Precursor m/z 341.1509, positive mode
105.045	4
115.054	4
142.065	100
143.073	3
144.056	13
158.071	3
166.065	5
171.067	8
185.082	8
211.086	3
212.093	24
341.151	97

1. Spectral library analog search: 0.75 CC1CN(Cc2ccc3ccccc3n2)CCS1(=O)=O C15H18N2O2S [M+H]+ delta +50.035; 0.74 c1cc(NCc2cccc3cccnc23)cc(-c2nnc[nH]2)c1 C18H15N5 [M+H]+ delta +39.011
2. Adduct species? [M+H]+
3. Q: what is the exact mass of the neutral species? 340.1436
4. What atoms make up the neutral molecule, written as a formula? C20H16N6
5. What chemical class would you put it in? Quinolines and derivatives
6. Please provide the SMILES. c1(-c2ccc3ncc(Cc4ccc5ncccc5c4)n3n2)cnn(C)c1
7. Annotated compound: NVP-BVU972
8. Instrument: Orbitrap ID-X
9. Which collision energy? NCE 20/60 merged
